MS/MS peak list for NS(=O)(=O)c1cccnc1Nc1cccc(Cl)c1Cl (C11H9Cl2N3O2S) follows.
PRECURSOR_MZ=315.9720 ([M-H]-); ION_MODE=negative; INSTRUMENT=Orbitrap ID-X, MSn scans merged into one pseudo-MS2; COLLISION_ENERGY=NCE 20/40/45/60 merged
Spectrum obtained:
small peaks, <5%	91.0299 [C5H3N2-] / 108.0328 / 159.9725 [C6H4Cl2N-]
mid-size peaks, 5-30%	77.9652 [NO2S-] / 158.9643 [C6H3Cl2N-] / 216.0329 / 279.9944 [C11H7ClN3O2S-]
big peaks, >30%	315.9708 [C11H8Cl2N3O2S-]
